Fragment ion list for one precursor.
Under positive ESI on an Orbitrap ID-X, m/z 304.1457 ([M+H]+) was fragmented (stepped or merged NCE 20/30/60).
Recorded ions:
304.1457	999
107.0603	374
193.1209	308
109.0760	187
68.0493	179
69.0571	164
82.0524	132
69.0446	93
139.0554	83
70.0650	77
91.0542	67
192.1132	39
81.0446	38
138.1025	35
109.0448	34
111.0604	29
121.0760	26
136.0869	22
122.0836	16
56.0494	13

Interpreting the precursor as [M+H]+ gives M = 304.1457 - 1.0073, i.e. 303.1384 Da.
The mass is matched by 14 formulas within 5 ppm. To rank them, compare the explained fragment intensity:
C16H18FN3O2 +0.4 ppm, 100%
C11H19ClFN7 +3.2 ppm, 100%
C13H19F2N3O3 -3.4 ppm, 100%
Both C16H18FN3O2 and C11H19ClFN7 account for the product ions equally. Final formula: C16H18FN3O2 (+0.4 ppm, RDBE 9).
Peak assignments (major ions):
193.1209 C10H15N3O+, loss of C6H4FO
139.0554 C8H8FO+, loss of C8H11N3O
109.0760 C6H9N2+, loss of C10H10FNO2
107.0603 C6H7N2+, loss of C10H12FNO2
82.0524 C4H6N2+, loss of C12H13FNO2
70.0650 C4H8N+, loss of C12H11FN2O2
69.0571 C4H7N+, loss of C12H12FN2O2
69.0446 C3H5N2+, loss of C13H14FNO2
68.0493 C4H6N+, loss of C12H13FN2O2
Here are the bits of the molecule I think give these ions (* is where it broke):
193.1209 *C(C)C(=O)N1CC(Cn2ccnc2)C1
139.0554 *C(C)Oc1ccccc1F
82.0524 *Cn1ccnc1
70.0650 *CC1CN(*)C1
Compound: c1(F)ccccc1OC(C)C(=O)N1CC(Cn2ccnc2)C1; Formula: C16H18FN3O2
